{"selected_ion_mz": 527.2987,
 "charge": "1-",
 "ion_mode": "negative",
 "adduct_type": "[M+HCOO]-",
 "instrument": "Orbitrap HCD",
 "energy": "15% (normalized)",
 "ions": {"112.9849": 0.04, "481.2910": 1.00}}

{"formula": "C26H38N6O3", "fragments": "481.2910 C26H37N6O3-", "class": "Amino acids, peptides, and analogues", "smiles": "NC(=O)C(Cc1ccccc1)NC(=O)C(CCCN=C(N)N)NC(=O)C12CC3CC(CC(C3)C1)C2"}
